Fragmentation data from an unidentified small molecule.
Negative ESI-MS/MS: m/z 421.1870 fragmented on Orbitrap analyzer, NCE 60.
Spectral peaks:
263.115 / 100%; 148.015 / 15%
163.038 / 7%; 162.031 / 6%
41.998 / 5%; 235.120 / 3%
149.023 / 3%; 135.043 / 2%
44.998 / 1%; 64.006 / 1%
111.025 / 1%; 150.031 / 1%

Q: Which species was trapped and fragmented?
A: [M-H]-
Q: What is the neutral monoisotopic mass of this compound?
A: 422.1954
Q: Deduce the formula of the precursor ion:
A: C23H25N4O4-
Q: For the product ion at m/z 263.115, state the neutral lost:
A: C11H10O
Q: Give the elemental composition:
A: C23H26N4O4
Q: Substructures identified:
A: lactam; methoxy; tertiary amine; urea; benzene ring; morpholine
Q: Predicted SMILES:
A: COc1ccc2ccccc2c1C1NC(=O)NC2=C1C(=O)N(CCN1CCOCC1)C2
